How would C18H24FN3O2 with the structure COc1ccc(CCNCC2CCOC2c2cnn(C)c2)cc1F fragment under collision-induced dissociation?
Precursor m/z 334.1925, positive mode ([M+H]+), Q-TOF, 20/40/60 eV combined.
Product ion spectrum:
strong (>30%): 165.1031
medium (5-30%): 95.0606 [C5H7N2+] 147.0924 135.0928 137.1080
weak (<5%): 134.0841 [C8H10N2+] 132.0691 119.0609 [C7H7N2+] 123.0929 106.0653 [C7H8N+] 153.0718 [C9H10FO+] 133.0772 233.1085 120.0810 [C8H10N+]
